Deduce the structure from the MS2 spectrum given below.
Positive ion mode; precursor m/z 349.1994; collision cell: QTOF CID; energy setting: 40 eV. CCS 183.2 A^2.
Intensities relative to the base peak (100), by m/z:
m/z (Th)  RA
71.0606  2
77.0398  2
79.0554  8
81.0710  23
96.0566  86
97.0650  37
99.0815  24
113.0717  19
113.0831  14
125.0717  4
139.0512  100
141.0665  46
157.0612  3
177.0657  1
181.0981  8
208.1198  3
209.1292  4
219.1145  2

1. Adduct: [M+H]+
2. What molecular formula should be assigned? C16H24N6O3
3. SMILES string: Cc1nn(C)c(OCC2CCCCO2)c1C(=O)NCc1cnn(C)n1
